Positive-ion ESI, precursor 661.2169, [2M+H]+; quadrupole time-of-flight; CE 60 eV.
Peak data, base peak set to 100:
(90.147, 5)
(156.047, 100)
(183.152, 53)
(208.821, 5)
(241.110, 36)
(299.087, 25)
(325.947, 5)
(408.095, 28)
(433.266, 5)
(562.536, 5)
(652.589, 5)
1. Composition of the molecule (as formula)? C17H18N2O3S
2. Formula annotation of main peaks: 156.047 C7H10NOS+
3. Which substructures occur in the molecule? methoxy; benzene ring; pyridine; thiazole
4. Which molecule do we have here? 7-methoxy-4-{[2-(1-methoxyethyl)-1,3-thiazol-4-yl]methoxy}quinoline
5. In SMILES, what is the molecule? c1(COc2ccnc3cc(OC)ccc23)csc(C(C)OC)n1
